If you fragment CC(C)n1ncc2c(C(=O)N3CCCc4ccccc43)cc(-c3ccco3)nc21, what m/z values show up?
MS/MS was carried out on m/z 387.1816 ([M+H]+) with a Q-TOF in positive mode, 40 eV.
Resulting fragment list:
peaks = [(132.082, 50), (133.088, 25), (184.052, 122), (185.059, 269), (186.067, 161), (212.046, 114), (226.099, 75), (289.113, 107), (317.105, 26), (317.141, 294), (345.135, 999), (387.183, 75)]
